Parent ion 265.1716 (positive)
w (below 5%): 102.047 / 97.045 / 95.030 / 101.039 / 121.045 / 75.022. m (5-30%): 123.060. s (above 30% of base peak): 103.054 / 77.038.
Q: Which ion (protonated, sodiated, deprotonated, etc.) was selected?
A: [M+H]+
Q: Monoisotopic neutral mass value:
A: 264.1638
Q: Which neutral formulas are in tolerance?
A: C17H25Cl (-0.6 ppm), C15H21FN2O (+2.0 ppm), C14H26ClFO (-4.9 ppm), C18H20N2 (+6.3 ppm), C8H18F2N8 (+7.9 ppm); 9 CHNOPSFCl formulas within 10 ppm
Q: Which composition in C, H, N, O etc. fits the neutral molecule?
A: C15H21FN2O
Q: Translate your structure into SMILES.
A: CCC(N)C(=O)N(CCc1cccc(F)c1)C1CC1
Q: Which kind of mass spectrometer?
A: Bruker timsTOF Pro 2
Q: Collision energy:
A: 60 eV
Q: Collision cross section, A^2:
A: 158.5
